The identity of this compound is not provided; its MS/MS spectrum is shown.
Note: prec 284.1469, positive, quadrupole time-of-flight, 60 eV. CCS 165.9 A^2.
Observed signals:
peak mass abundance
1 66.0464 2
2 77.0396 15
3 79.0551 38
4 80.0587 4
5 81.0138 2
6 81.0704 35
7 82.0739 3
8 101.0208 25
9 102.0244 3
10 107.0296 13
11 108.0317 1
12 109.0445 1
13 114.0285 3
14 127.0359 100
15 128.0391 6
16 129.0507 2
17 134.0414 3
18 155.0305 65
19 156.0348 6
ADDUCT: [M+H]+
FORMULA: C15H19F2NO2
SMILES: COC1CCC(NC(=O)c2cc(F)c(C)cc2F)CC1
